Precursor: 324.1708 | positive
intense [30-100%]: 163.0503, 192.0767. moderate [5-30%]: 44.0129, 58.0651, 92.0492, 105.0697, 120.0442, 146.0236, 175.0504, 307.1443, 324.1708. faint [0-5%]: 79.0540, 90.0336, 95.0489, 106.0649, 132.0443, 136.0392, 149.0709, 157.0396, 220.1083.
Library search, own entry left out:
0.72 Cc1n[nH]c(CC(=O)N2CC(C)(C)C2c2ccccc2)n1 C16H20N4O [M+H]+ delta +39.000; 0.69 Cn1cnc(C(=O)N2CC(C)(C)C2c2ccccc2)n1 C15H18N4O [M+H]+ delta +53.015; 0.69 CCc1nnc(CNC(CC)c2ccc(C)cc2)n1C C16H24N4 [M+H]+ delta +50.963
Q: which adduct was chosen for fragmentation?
[M+H]+
Possible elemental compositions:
C11H23ClFN7O (-0.4 ppm), C19H21N3O2 (+0.5 ppm), C12H21N9S (-1.7 ppm), C13H27Cl2N5 (-2.6 ppm); 14 CHNOPSFCl formulas within 5 ppm
Which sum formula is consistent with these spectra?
C19H21N3O2
What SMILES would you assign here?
CC1(C)CN(C(=O)Nc2cccc(C(N)=O)c2)C1c1ccccc1
MS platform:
Orbitrap ID-X
Collision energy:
merged NCE 15/20/60
